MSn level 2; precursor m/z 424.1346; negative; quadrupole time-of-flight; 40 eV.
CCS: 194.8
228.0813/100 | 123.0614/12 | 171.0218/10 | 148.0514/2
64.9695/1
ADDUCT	[M+HCOO]-
NEUTRAL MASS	379.1366
FORMULA	C18H22FN3O3S
FRAGMENTS	228.0813 C9H14N3O2S-, 123.0614 C8H8F-
RDBE	9
NAME	4-[2-(2-fluoro-5-methylphenyl)acetyl]-3-(1-methyl-1H-pyrazol-4-yl)-1lambda6,4-thiazepane-1,1-dione
SMILES	C(=O)(Cc1cc(C)ccc1F)N1CCCS(=O)(=O)CC1c1cnn(C)c1
